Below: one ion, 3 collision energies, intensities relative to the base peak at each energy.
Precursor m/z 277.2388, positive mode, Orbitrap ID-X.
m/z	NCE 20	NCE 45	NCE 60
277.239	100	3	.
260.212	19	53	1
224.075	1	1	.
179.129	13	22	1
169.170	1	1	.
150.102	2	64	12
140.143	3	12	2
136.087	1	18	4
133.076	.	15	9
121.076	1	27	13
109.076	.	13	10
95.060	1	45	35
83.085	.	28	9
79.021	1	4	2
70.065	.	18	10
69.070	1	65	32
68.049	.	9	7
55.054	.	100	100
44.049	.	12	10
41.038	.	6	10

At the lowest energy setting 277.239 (C16H29N4+) is the base peak; at the highest, 55.054 (C4H7+) is.
{"adduct": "[M+H]+", "formula": "C16H28N4", "smiles": "Cn1cc(C2CN(CCC(C)(C)C3CC3)CC2N)cn1"}
